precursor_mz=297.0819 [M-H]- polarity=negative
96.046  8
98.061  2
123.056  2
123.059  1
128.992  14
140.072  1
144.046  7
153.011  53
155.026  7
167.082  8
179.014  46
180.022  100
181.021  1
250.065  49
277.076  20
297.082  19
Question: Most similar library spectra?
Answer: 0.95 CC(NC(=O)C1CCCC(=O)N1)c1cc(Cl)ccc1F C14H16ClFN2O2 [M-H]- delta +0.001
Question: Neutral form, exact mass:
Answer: 298.0884
Question: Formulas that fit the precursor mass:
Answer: C14H16ClFN2O2 (+2.5 ppm), C12H12F2N4O3 (+4.8 ppm), C16H15N2O2P (+6.9 ppm), C15H11FN4O2 (+8.6 ppm), C11H20ClFN2O2S (-8.8 ppm); 44 CHNOPSFCl formulas within 10 ppm
Question: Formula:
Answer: C14H16ClFN2O2
Question: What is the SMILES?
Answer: CC(NC(=O)C1CCCC(=O)N1)c1cccc(Cl)c1F
Question: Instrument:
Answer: Bruker timsTOF Pro 2
Question: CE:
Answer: stepped 20/40/60 eV
Question: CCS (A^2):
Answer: 170.6
